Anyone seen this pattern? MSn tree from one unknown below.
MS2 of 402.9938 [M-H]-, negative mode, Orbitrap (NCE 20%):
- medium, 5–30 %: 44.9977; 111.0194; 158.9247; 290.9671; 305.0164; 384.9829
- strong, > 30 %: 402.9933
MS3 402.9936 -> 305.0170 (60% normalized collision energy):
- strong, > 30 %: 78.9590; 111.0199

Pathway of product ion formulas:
C9H13N2O12P2- -(H3O4P)-> C9H10N2O8P-
{"formula": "C9H14N2O12P2", "class": "Nucleosides, nucleotides, and analogues > Pyrimidine nucleotides > Pyrimidine ribonucleotides", "smiles": "O=c1ccn(C2OC(COP(=O)(O)OP(=O)(O)O)C(O)C2O)c(=O)[nH]1", "name": "UDP"}
